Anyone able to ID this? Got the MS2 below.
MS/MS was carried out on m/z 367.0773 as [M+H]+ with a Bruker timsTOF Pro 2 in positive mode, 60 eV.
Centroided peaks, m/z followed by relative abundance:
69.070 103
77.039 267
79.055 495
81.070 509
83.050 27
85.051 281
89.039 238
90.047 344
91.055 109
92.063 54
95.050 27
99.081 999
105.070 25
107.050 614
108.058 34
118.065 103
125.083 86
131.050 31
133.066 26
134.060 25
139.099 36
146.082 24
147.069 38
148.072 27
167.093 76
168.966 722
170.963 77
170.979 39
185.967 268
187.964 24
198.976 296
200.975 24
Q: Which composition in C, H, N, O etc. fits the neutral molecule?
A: C15H19BrN4O2
Q: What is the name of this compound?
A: 5-[(4-bromo-2-methylphenoxy)methyl]-1-[(oxan-4-yl)methyl]-1H-1,2,3,4-tetrazole
Q: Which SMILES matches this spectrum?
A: Cc1cc(Br)ccc1OCc1nnnn1CC1CCOCC1
